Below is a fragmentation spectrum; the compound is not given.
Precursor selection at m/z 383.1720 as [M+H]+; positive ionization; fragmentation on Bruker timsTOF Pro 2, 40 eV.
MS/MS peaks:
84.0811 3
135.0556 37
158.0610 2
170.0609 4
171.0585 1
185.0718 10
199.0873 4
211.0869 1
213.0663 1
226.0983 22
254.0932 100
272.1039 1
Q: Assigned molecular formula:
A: C20H22N4O4
Q: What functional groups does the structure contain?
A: carboxylic acid, amide, benzene ring, piperidine, pyrimidine
Q: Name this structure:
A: 1-[3-(2,4-dimethylpyrimidine-5-amido)benzoyl]piperidine-2-carboxylic acid
Q: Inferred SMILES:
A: Cc1ncc(C(=O)Nc2cccc(C(=O)N3CCCCC3C(=O)O)c2)c(C)n1
